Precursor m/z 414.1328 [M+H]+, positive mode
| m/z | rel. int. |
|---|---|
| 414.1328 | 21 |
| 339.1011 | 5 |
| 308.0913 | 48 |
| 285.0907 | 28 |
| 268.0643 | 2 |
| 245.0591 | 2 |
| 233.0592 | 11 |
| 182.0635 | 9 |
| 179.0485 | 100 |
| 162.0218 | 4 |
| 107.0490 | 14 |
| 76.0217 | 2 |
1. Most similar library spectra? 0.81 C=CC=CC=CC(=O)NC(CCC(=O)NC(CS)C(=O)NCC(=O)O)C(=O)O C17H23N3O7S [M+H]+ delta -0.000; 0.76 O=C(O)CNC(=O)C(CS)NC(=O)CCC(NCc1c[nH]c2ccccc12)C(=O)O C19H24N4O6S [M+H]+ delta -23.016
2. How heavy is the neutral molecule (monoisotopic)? 413.1257
3. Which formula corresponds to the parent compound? C17H23N3O7S
4. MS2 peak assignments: 308.0913 C10H18N3O6S+, 285.0907 C12H17N2O4S+, 179.0485 C5H11N2O3S+
5. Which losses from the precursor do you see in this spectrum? C5H7NO3 (pyroglutamic acid) to 285.0907
6. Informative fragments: 107.0490 = hydroxybenzyl
7. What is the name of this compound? S-(4-Hydroxybenzyl)glutathione
8. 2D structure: NC(CCC(=O)NC(CSCc1ccc(O)cc1)C(=O)NCC(=O)O)C(=O)O
9. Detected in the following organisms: Gastrodia elata
10. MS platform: Orbitrap ID-X
11. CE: NCE 15%
